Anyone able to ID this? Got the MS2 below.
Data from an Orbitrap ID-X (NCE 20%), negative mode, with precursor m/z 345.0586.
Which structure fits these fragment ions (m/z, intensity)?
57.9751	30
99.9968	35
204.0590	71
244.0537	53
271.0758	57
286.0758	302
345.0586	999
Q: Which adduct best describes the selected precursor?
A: [M-H]-
Q: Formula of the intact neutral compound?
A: C14H14N6OS2
Q: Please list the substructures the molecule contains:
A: amide, thioether, benzene ring
Q: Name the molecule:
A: 2-[(5-benzyl-4-methyl-4H-1,2,4-triazol-3-yl)sulfanyl]-N-(1,3,4-thiadiazol-2-yl)acetamide
Q: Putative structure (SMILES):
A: c1cccc(Cc2nnc(SCC(=O)Nc3nncs3)n2C)c1
